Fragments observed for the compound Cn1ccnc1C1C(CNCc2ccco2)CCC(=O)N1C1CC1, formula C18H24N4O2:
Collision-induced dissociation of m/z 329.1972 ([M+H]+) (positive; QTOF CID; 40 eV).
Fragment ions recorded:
(81.034, 0.37),(83.060, 0.14),(95.060, 0.04),(120.068, 0.02),(121.077, 0.53),(133.077, 0.05),(135.092, 0.35),(163.087, 1.00),(202.134, 0.03),(220.145, 0.06)
Ion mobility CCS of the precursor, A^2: 173.2
